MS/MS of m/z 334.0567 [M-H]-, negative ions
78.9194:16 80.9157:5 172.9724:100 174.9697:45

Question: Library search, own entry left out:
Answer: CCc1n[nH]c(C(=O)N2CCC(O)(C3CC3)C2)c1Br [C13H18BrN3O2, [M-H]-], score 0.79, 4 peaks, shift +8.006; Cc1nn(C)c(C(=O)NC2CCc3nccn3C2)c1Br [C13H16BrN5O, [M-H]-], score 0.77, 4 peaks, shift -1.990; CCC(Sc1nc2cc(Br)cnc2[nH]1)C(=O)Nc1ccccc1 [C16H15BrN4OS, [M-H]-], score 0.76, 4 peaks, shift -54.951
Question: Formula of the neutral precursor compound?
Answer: C15H18BrN3O
Question: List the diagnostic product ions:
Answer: 78.9194 = bromide
Question: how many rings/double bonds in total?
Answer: 8
Question: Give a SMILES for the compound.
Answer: Cc1ccc(NC(=O)CCn2nc(C)c(Br)c2C)cc1
Question: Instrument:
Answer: Bruker timsTOF Pro 2
Question: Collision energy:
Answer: 40 eV
Question: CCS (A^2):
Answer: 177.4
